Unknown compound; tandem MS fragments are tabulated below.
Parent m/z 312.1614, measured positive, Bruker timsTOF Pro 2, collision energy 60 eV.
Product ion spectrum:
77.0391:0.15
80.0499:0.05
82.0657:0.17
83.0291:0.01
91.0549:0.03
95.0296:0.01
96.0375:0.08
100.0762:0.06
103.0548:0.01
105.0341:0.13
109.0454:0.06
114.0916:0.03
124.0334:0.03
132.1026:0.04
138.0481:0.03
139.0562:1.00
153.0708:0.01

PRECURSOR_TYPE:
[M+H]+
Exact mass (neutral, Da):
311.1533
Which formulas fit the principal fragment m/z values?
139.0562 C8H8FO+; 82.0657 C5H8N+; 77.0391 C6H5+
What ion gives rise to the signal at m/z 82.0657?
C5H8N+
What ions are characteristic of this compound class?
109.0454 = fluorobenzyl, 77.0391 = phenyl
Proposed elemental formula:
C16H22FNO4
Sum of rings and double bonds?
6
Which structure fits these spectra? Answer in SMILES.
COc1ccc(CCC(=O)N2CC(OC)CC2CO)cc1F
